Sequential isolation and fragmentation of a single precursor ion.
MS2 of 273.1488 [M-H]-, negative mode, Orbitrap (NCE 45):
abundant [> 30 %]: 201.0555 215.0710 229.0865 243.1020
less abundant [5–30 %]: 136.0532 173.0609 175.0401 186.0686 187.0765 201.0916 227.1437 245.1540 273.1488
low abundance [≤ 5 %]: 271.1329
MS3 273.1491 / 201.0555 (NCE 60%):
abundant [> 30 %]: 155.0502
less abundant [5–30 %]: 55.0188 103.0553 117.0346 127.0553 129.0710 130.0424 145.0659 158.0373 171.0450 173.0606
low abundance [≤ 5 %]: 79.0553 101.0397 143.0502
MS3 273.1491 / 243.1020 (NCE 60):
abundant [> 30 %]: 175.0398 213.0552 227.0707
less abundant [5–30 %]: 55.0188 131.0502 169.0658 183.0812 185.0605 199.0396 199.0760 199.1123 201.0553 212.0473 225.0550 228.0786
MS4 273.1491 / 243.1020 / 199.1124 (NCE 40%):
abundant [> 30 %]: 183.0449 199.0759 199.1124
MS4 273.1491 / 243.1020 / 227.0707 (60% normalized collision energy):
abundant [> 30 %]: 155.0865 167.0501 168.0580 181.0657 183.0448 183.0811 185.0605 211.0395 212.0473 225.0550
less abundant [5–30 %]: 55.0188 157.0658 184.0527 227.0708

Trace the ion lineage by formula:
C17H21O3-, minus C5H12 gives C12H9O3-
C17H21O3-, minus C2H6 gives C15H15O3-, minus CO2 gives C14H15O-
C17H21O3-, minus C2H6 gives C15H15O3-, minus CH4 gives C14H11O3-
{"formula": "C17H22O3", "smiles": "CCC(C)C=C(C)C=Cc1cc(O)c(C)c(O)c1C=O", "name": "6-[(1E,3E,5S)-3,5-dimethylhepta-1,3-dienyl]-2,4-dihydroxy-3-methylbenzaldehyde"}
